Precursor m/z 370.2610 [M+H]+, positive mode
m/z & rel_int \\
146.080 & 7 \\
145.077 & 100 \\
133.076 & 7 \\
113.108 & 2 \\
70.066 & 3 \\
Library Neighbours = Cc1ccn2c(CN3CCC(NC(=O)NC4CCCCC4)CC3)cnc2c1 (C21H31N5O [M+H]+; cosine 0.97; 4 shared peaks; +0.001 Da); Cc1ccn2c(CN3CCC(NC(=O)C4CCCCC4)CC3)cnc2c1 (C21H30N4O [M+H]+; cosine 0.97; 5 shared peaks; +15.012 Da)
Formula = C21H31N5O
Precursor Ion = C21H32N5O+
Smiles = Cc1cccn2c(CN3CCC(NC(=O)NC4CCCCC4)CC3)cnc12
Instrument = Bruker timsTOF Pro 2
Collision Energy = 40 eV
Ccs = 204.7
